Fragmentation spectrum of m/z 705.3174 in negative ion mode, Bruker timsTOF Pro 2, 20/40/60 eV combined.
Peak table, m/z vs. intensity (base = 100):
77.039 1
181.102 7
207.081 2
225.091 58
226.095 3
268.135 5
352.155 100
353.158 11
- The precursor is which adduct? [2M-H]-
- Top-ranked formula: C21H23NO4
- Give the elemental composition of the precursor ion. C42H45N2O8-
- Determine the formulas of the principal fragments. 352.155 C21H22NO4-, 268.135 C17H18NO2-, 181.102 C14H13-
- Write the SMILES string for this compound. O=C(O)CC1CN(C(=O)c2ccccc2CCc2ccccc2)CCO1
